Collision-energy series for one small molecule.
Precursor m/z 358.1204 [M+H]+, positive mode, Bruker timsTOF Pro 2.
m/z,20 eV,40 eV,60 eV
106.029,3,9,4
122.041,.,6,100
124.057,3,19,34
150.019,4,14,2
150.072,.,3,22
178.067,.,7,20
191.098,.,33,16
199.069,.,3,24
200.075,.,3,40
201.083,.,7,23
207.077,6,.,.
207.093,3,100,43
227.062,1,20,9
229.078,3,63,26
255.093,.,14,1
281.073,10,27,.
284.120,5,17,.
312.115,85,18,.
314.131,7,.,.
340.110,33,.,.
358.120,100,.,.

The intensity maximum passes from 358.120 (C18H17FN3O4+) at low energy to 122.041 (C7H5FN+) at high energy.
Major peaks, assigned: 340.110 C18H15FN3O3+; 312.115 C17H15FN3O2+; 284.120 C16H15FN3O+; 281.073 C16H10FN2O2+; 207.093 C11H12FN2O+; 191.098 C11H12FN2+; 178.067 C10H9FNO+; 150.072 C9H9FN+
Assigned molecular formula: C18H16FN3O4
Canonical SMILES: CN(C(=O)c1ccc(C(=O)O)nc1)C1CCN(c2ccccc2F)C1=O
Identity: 5-{[1-(2-fluorophenyl)-2-oxopyrrolidin-3-yl](methyl)carbamoyl}pyridine-2-carboxylic acid
